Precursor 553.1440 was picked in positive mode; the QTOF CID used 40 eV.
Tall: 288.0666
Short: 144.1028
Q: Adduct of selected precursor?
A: [2M+Na]+
Q: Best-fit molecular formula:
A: C13H15NO3S
Q: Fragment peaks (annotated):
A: 288.0666 C13H15NNaO3S+
Q: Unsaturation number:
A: 7
Q: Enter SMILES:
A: C1Cc2ccccc2C(C(=O)NC(C)C(=O)O)S1
